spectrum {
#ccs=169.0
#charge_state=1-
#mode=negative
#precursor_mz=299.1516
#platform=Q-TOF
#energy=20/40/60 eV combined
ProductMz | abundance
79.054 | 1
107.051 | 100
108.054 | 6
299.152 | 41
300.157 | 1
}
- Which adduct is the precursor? [M-H]-
- Which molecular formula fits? C16H20N4O2
- Suggested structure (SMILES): C(=O)(Cc1cccc(O)c1)Nc1ncn(C2CCCCC2)n1
